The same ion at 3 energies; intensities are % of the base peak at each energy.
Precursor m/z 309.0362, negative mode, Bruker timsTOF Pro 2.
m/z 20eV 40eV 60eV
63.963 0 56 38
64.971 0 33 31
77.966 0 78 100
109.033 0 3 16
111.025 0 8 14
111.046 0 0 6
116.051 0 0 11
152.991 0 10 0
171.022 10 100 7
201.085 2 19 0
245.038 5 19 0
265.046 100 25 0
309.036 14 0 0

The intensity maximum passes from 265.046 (C12H10FN2O2S-) at low energy to 77.966 (NO2S-) at high energy.
What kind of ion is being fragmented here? [M-H]-. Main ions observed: 265.046 C12H10FN2O2S-, 111.025 C6H4FO-, 77.966 NO2S-, 64.971 HO2S-, 63.963 O2S-. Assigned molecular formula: C13H11FN2O4S. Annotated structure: O=C(O)c1ccc(F)c(S(=O)(=O)NCc2ccccn2)c1.
